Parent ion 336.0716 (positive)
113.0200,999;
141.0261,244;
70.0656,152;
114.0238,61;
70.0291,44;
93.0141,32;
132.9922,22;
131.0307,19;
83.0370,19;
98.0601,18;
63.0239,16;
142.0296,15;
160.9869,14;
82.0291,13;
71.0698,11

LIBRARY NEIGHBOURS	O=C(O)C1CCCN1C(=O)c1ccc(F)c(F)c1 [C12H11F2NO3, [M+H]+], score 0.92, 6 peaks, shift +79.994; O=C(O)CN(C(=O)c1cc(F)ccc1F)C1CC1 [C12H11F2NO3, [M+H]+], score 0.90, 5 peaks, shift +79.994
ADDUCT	[M+H]+
NEUTRAL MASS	335.0639
CANDIDATE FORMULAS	C13H15F2NO5S (+1.3 ppm), C10H15FN5O3PS (+7.8 ppm), C8H13F4N5O3S (-9.5 ppm); 84 CHNOPSFCl formulas within 10 ppm
FORMULA	C13H15F2NO5S
FRAGMENTS	113.0200 C6H3F2+; 70.0656 C4H8N+; 70.0291 C3H4NO+
GROUPS	ester; methoxy; sulfonamide; benzene ring; morpholine; aryl fluoride
SMILES	COC(=O)C1CN(S(=O)(=O)c2ccc(F)c(F)c2)CC(C)O1
NAME	methyl (2R,6R)-4-(3,4-difluorobenzenesulfonyl)-6-methylmorpholine-2-carboxylate
INSTRUMENT	Bruker timsTOF Pro 2
COLLISION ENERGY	60 eV
CCS	174.8
